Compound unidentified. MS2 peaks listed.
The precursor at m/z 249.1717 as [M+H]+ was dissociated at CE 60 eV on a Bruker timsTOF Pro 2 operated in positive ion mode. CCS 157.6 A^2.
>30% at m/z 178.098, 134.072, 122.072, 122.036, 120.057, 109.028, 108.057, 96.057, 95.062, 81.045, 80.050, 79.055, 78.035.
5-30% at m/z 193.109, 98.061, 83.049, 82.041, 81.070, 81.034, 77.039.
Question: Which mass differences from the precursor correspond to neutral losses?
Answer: C4H9N (pyrrolidine) to 178.098
Question: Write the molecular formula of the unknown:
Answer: C13H20N4O
Question: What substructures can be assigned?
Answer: amide, pyrrolidine
Question: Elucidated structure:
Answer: O=C(c1nnc2n1CCCCCC2)N1CCCC1
